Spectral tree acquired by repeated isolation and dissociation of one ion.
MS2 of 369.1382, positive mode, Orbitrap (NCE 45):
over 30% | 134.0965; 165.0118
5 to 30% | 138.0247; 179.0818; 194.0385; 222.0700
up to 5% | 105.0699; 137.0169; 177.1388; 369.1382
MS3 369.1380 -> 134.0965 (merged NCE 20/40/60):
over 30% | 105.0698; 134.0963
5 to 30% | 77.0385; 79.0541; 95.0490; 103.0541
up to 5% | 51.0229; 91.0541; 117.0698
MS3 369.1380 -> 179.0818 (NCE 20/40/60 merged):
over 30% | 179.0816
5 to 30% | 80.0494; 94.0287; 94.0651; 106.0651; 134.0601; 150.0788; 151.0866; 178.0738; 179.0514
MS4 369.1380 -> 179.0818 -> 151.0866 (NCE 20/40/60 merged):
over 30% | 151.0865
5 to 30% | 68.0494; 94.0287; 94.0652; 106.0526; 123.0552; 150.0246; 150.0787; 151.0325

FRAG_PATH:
C19H21N4O2S+ -(C10H9N3O2S)-> C9H12N+
Adduct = [M+H]+
Formula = C19H20N4O2S
Smiles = O=C1NCCCN(C(=O)Cc2csc3nccn23)C1Cc1ccccc1
